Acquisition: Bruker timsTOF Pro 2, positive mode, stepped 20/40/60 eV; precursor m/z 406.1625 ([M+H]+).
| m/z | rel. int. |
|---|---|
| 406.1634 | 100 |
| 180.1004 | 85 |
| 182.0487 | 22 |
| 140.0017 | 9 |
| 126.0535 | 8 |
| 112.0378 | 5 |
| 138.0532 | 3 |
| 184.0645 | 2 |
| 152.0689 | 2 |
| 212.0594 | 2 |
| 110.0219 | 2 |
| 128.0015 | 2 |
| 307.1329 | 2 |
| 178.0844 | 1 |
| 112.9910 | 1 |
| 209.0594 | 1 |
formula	C17H23ClF3N5O
rdbe	7
smiles	N1(c2ncc(Cl)c(C(=O)NCC3CCN(CC(F)(F)F)CC3)n2)CCCC1
